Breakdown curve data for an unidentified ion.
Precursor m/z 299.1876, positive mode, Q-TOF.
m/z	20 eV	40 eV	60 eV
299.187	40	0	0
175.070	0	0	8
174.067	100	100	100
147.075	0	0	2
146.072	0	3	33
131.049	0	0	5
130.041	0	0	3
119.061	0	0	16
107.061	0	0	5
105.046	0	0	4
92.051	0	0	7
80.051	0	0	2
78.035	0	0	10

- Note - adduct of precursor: [M+H]+
- Which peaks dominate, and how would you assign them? 174.067 C9H8N3O+, 146.072 C8H8N3+
- Formula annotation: C17H22N4O
- Elucidated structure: Cc1cc(C)n2ncc(C(=O)N3CCC4(CCC4)CC3)c2n1
- Can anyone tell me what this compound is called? 7-{5,7-dimethylpyrazolo[1,5-a]pyrimidine-3-carbonyl}-7-azaspiro[3.5]nonane
